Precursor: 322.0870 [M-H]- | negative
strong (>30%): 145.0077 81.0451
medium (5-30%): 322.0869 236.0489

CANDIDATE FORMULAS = C14H17N3O4S (+0.9 ppm), C10H20ClF2NO6 (-1.4 ppm), C19H14FNO3 (-4.6 ppm); 64 CHNOPSFCl formulas within 10 ppm
FORMULA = C14H17N3O4S
FRAGMENTS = 236.0489 C10H10N3O2S-, 145.0077 C4H5N2O2S-, 81.0451 C4H5N2-
GROUPS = carboxylic acid; aniline nitrogen; sulfonamide; benzene ring; pyrazole
SMILES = Cn1ccc(S(=O)(=O)Nc2ccc(C(C)(C)C(=O)O)cc2)n1
INSTRUMENT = Bruker timsTOF Pro 2
COLLISION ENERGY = 20/40/60 eV combined
CCS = 187.4
